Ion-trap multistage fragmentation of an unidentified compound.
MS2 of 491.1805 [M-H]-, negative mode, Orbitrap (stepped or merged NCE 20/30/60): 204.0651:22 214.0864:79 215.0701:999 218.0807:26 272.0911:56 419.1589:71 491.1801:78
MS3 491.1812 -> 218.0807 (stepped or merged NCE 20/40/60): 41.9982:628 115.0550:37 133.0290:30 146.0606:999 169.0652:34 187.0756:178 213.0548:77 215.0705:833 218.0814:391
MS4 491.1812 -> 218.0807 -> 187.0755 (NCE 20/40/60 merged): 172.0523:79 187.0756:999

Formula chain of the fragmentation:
C27H27N2O7- -(C15H15NO4)-> C12H12NO3- -(HNO)-> C12H11O2-
Formula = C27H28N2O7
Smiles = Cc1cc(OCC(=O)NC(Cc2ccccc2)C(=O)NCCC(=O)O)c2c3c(c(=O)oc2c1)CCC3
Name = EiM07-17368
